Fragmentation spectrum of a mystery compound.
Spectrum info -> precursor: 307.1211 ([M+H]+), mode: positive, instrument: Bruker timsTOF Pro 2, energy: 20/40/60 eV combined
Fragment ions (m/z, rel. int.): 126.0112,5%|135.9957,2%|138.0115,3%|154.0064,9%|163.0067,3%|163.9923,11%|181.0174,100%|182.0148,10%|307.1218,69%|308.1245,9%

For [M+H]+ the neutral molecule weighs 307.1211 - 1.0073 = 306.1138.
Of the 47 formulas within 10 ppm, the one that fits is C16H19ClN2O2 (+1.0 ppm, RDBE 8).
Sub-formulas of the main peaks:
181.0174 C8H6ClN2O+, loss of C8H14O
163.9923 C8H3ClNO+, loss of C8H17NO
163.0067 C8H4ClN2+, loss of C8H16O2
Fragment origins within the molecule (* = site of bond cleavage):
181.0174 *n1cnc2cc(Cl)ccc2c1=O
It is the C16H19ClN2O2 compound drawn as CC1CCC(O)(Cn2cnc3cc(Cl)ccc3c2=O)CC1.
